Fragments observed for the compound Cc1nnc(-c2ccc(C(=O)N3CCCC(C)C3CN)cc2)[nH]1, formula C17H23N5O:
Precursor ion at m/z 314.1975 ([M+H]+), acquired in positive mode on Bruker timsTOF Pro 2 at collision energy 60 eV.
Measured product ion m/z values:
High (30-100%) at m/z 117.045 / 158.072 [C9H8N3+].
Mid (5-30%) at m/z 90.034 [C6H4N+] / 103.055 / 130.065 [C9H8N+] / 131.061 [C8H7N2+] / 186.066 [C10H8N3O+].
Low (0-5%) at m/z 67.054 [C5H7+] / 77.039 [C6H5+] / 104.050 [C7H6N+] / 112.113 [C7H14N+] / 129.045 [C8H5N2+].
